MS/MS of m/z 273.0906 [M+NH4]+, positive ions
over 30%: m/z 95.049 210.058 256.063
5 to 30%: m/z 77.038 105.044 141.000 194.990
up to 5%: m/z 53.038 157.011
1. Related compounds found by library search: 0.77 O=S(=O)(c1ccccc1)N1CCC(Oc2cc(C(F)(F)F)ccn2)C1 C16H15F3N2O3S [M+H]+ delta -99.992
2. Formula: C11H13NO4S
3. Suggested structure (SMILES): O=C(O)C1CCCN1S(=O)(=O)c1ccccc1
4. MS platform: Orbitrap ID-X
5. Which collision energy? merged NCE 15/20/60
